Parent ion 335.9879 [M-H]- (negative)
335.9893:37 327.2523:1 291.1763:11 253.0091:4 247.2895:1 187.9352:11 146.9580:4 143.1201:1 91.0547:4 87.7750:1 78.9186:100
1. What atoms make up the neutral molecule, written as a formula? C14H12BrNO4
2. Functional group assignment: carboxylic acid; amide; benzene ring; furan; aryl bromide
3. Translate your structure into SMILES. O=C(O)c1ccc(CCNC(=O)c2coc(Br)c2)cc1
4. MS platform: Bruker timsTOF Pro 2
5. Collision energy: stepped 20/40/60 eV
6. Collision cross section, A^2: 174.6
